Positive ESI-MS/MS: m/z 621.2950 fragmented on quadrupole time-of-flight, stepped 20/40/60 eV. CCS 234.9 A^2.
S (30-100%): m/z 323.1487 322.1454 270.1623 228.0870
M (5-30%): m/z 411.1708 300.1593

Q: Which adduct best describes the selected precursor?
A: [2M+Na]+
Q: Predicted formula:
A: C18H21NO3
Q: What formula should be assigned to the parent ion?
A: C36H42N2NaO6+
